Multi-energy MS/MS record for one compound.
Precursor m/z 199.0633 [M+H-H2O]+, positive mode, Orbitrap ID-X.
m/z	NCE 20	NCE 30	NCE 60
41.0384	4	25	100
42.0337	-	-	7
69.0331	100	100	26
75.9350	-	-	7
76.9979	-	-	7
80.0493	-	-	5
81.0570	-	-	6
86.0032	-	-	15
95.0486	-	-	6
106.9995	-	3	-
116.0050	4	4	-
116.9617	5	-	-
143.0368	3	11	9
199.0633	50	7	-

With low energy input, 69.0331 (C4H5O+) is the prominent product ion; with high energy input, 41.0384 (C3H5+) is.
{"fragments": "143.0368 C6H8ClN2+; 69.0331 C4H5O+; 41.0384 C3H5+", "formula": "C9H13ClN2O2", "smiles": "Cc1nn(CC(C)C(=O)O)c(C)c1Cl"}
